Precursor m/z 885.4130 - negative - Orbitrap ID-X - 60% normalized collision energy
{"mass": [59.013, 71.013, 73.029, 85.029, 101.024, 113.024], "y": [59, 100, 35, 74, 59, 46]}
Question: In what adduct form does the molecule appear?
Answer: [M+HCOO]-
Question: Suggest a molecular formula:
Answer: C42H64O17
Question: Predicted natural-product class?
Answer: Terpenoids > Steroids > Cardenolides
Question: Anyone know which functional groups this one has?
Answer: lactone; ketone; alcohol; methoxy; glycoside
Question: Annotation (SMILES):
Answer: COC1CC(OC2CCC3(C)C(CCC45CCC(C6=CC(=O)OC6)C(C)(CCC43)C5=O)C2)OC(C)C1OC1OC(COC2OC(CO)C(O)C(O)C2O)C(O)C(O)C1O
